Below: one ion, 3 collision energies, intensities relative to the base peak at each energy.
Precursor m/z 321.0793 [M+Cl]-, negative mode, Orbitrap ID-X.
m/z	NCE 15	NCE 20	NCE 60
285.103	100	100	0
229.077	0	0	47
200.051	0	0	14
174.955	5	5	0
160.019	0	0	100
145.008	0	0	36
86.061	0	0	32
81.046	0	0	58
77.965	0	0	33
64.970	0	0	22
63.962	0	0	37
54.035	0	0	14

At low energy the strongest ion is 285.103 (C11H17N4O3S-), but at high energy 160.019 (C4H6N3O2S-) outgrows it.
Q: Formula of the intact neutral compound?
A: C11H18N4O3S
Q: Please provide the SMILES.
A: CCC(=O)N1CCC(NS(=O)(=O)c2ccnn2C)C1
